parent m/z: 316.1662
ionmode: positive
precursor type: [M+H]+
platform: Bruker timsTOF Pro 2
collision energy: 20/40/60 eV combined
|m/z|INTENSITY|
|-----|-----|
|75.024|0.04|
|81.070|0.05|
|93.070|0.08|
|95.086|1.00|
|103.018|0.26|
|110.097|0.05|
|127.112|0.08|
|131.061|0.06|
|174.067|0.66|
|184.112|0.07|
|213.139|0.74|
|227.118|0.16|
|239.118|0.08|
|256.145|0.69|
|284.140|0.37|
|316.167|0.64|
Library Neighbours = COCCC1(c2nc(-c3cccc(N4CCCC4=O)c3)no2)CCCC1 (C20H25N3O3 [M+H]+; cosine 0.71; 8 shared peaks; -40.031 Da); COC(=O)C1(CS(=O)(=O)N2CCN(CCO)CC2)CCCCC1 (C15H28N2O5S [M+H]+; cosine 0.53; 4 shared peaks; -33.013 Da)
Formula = C17H21N3O3
Smiles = COCCC1(c2nc(-c3ccc(C(N)=O)cc3)no2)CCCC1
